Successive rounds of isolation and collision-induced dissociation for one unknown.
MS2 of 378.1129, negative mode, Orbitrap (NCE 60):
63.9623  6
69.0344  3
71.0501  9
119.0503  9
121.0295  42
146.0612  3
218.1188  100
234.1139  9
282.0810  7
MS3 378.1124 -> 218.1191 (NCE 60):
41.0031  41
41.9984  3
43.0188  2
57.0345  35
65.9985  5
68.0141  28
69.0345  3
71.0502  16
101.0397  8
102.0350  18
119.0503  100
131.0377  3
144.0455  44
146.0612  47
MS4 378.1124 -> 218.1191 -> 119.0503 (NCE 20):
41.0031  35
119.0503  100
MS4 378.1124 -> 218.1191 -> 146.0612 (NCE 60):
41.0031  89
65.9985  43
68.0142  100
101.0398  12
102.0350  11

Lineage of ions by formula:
C17H20N3O5S- -(C4H4N2O3S)-> C13H16NO2- -(C4H8O)-> C9H8NO-
Adduct: [M-H]-
Formula: C17H21N3O5S
Smiles: Cc1cc(NS(=O)(=O)c2cccc(C(=O)N3CCOCC(C)C3)c2)no1
